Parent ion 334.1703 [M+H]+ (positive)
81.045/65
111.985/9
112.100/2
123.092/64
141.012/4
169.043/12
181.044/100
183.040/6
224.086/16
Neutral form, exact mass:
333.1623
Which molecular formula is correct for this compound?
C16H23N5OS
Fragmentation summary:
224.086 C10H14N3OS+, 181.044 C8H9N2OS+, 169.043 C7H9N2OS+, 141.012 C5H5N2OS+, 123.092 C7H11N2+, 111.985 C4H2NOS+, 81.045 C4H5N2+
Anyone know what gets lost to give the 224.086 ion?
C6H10N2
Which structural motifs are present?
amide; tertiary amine; imidazole; thiazole
Inferred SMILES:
CC(C)n1ccnc1CN1CCCN(C(=O)c2cscn2)CC1
Instrument:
Bruker timsTOF Pro 2
CE:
40 eV
Collision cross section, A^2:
176.4
